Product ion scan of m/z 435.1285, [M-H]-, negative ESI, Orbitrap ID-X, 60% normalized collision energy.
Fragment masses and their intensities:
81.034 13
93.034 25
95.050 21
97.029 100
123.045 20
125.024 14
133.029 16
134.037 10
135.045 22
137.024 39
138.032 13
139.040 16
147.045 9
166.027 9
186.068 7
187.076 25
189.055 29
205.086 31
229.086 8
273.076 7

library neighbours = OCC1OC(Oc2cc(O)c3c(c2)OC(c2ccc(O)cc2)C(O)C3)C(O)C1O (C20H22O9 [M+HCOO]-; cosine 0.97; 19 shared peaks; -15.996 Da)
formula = C21H24O10
class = Flavonoids / Flavonoid glycosides
np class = Shikimates and Phenylpropanoids > Flavonoids
smiles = OCC1OC(Oc2cc(O)c3c(c2)OC(c2ccc(O)cc2)C(O)C3)C(O)C(O)C1O
